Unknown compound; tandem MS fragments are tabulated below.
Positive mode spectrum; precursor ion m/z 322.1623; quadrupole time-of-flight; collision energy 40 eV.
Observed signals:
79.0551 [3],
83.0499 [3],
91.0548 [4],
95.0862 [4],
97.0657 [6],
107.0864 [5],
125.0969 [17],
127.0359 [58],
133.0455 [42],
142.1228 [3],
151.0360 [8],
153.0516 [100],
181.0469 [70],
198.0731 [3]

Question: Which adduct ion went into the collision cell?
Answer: [M+H]+
Question: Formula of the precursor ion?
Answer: C18H22F2NO2+
Question: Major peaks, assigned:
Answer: 181.0469 C10H7F2O+, 153.0516 C9H7F2+, 151.0360 C9H5F2+, 127.0359 C7H5F2+, 125.0969 C8H13O+, 97.0657 C6H9O+, 95.0862 C7H11+, 91.0548 C7H7+
Question: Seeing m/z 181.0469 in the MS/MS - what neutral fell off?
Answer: C8H15NO
Question: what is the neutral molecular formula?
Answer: C18H21F2NO2
Question: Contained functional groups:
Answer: amide; benzene ring; aryl fluoride
Question: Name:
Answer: 2-(2,6-difluorophenyl)-N-{7,7-dimethyl-2-oxabicyclo[3.2.0]heptan-6-yl}cyclopropane-1-carboxamide
Question: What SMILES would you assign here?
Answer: C12OCCC1C(NC(=O)C1CC1c1c(F)cccc1F)C2(C)C
